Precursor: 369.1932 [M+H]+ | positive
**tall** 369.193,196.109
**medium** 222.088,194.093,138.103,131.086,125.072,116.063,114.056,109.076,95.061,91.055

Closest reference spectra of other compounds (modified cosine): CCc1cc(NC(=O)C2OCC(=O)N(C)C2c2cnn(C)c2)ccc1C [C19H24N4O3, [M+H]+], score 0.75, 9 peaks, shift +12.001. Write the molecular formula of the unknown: C20H24N4O3. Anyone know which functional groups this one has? amide, lactam, benzene ring, morpholine, pyrazole. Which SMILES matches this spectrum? CN1C(=O)COC(C(=O)NCC2CC2c2ccccc2)C1c1cnn(C)c1. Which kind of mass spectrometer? Bruker timsTOF Pro 2. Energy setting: stepped 20/40/60 eV. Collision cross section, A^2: 183.6.
